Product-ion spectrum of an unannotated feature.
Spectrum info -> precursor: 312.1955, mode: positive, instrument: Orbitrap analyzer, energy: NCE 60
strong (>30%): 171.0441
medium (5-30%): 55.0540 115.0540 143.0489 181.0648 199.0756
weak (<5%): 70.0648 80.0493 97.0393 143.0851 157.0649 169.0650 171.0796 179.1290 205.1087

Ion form [M+H]+; neutral M computed as 312.1955 - 1.0073 = 311.1882.
5 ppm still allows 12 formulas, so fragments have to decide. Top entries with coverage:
C10H23F2N7O2 +0.3 ppm, 85%
C20H25NO2 -1.0 ppm, 99%
C11H27FN5O2P -1.3 ppm, 85%
C12H27ClFN5O -1.9 ppm, 83%
best_formula=C20H25NO2 ppm_error=-1.0 rdbe=9
Peak-by-peak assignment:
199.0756 C13H11O2+, loss of C7H15N
181.0648 C13H9O+, loss of C7H17NO
171.0441 C11H7O2+, loss of C9H19N
143.0489 C10H7O+, loss of C10H19NO
115.0540 C9H7+, loss of C11H19NO2
These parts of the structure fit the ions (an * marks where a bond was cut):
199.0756 *C(=O)c1c(OCC)ccc2ccccc12
171.0441 *Oc1ccc2ccccc2c1C(*)=O
143.0489 *Oc1ccc2ccccc2c1*
Identity: N-cycloheptyl-2-ethoxy-1-naphthamide, C20H25NO2, structure CCOc1ccc2ccccc2c1C(=O)NC1CCCCCC1.
